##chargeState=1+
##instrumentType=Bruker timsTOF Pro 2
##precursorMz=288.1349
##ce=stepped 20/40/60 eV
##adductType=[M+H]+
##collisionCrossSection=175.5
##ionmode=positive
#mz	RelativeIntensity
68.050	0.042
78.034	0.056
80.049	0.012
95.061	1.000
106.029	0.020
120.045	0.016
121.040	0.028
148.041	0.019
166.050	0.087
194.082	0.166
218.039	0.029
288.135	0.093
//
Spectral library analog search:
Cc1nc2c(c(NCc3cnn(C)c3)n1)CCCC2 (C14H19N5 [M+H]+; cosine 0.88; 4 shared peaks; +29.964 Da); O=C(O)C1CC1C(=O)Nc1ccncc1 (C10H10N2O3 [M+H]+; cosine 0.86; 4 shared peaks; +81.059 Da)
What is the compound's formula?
C15H17N3O3
Main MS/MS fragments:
194.082 C10H12NO3+, 166.050 C8H8NO3+, 95.061 C5H7N2+, 78.034 C5H4N+
SMILES:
C(C)OC(=O)c1c(C)[nH]c(C(=O)Nc2cccnc2)c1C
